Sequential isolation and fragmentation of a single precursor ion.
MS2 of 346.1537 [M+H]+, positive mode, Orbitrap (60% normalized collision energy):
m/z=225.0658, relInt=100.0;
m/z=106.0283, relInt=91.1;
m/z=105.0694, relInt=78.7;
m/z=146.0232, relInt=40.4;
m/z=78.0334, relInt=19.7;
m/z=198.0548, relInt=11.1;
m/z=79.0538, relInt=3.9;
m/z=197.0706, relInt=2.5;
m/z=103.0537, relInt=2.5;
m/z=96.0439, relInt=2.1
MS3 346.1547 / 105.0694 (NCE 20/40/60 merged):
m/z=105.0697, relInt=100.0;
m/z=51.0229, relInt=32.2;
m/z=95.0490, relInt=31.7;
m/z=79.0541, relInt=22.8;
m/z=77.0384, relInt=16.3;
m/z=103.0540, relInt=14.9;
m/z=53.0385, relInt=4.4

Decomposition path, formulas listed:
C21H20N3O2+, minus C13H11N3O2 gives C8H9+
What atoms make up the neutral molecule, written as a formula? C21H19N3O2. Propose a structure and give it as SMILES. CC(NC(=O)c1ccccc1NC(=O)c1cccnc1)c1ccccc1.
